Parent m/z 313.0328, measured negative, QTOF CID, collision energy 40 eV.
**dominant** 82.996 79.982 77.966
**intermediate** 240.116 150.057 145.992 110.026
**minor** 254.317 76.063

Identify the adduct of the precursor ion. [M-H]-. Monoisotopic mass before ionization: 314.0395. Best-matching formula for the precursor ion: C12H13N2O4S2-. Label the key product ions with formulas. 82.996 C4H3S-, 79.982 H2NO2S-, 77.966 NO2S-. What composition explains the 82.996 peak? C4H3S-. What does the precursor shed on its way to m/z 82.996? C8H10N2O4S. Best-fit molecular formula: C12H14N2O4S2. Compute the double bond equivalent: 7. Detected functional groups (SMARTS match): amide; sulfonamide; furan; thiophene. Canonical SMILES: c1oc(S(N)(=O)=O)cc1C(=O)NC(CC)c1cccs1.
